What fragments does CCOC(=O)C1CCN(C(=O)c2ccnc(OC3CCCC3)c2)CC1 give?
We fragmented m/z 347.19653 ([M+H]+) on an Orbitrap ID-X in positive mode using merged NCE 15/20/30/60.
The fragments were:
>30% | 122.02351 [C6H4NO2+] 279.13388 [C14H19N2O4+]
5-30% | 94.02860 [C5H4NO+] 205.09710 [C11H13N2O2+] 347.19578 [C19H27N2O4+]
<5% | 56.04940 [C3H6N+] 82.06500 [C5H8N+] 96.04426 [C5H6NO+] 151.05010 [C7H7N2O2+] 163.05014 [C8H7N2O2+] 233.09202 [C12H13N2O3+]
